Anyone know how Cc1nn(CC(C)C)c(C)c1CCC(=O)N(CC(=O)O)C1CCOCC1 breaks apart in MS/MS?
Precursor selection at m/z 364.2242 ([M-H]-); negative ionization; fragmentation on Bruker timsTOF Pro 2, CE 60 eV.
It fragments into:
mz:72.0444 int:3 = C3H6NO-
mz:95.0603 int:12 = C5H7N2-
mz:121.0754 int:3 = C7H9N2-
mz:123.0902 int:4 = C7H11N2-
mz:124.0743 int:3
mz:148.0644 int:19
mz:149.1094 int:3
mz:158.0822 int:100
mz:160.0867 int:2
mz:203.1123 int:3 = C9H17NO4-
mz:205.1352 int:12
CCS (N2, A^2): 204.2
